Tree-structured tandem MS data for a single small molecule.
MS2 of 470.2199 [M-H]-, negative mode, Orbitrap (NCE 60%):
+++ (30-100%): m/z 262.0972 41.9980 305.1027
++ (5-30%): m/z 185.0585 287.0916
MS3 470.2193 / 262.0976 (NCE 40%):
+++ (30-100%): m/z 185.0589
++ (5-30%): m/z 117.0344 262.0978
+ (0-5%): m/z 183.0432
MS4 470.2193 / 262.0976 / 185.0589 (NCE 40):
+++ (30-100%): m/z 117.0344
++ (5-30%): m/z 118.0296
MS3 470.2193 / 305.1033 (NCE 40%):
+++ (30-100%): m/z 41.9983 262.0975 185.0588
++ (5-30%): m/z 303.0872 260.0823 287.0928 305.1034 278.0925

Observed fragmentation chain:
C27H28N5O3-, minus C11H16N2O2 gives C16H12N3O-, minus C6H5 gives C10H7N3O-
C27H28N5O3-, minus C10H15NO gives C17H13N4O2-
Question: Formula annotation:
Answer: C27H29N5O3
Question: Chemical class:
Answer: Benzenoids > Benzene and substituted derivatives > Diphenylethers
Question: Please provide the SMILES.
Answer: C=CC(=O)N1CCC(C2CCNc3c(C(N)=O)c(-c4ccc(Oc5ccccc5)cc4)nn32)CC1
Question: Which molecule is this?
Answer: Zanubrutinib
